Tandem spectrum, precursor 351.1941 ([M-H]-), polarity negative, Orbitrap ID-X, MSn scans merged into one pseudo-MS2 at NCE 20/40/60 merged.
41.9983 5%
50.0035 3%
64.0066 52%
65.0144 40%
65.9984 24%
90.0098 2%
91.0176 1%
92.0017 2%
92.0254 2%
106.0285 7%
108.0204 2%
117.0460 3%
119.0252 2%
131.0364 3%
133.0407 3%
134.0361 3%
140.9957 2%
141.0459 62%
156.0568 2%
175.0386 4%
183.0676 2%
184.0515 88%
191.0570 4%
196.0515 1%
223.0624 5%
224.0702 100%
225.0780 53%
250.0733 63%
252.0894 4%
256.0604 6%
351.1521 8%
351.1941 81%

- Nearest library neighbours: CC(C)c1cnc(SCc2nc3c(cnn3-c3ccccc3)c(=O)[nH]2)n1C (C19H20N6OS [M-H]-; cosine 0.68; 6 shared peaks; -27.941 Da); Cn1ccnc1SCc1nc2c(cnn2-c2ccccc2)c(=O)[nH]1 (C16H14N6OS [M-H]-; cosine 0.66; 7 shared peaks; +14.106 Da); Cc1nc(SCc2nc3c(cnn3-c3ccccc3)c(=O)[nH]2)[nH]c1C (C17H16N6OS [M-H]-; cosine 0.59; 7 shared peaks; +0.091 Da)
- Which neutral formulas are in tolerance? C11H26ClFN10 (-0.2 ppm), C19H24N6O (+0.6 ppm), C18H34ClFOS (+3.1 ppm); 20 CHNOPSFCl formulas within 5 ppm
- Which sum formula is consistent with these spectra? C19H24N6O
- Connectivity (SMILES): CCN1CCN(Cc2nc3c(cnn3-c3ccccc3)c(=O)[nH]2)CC1C
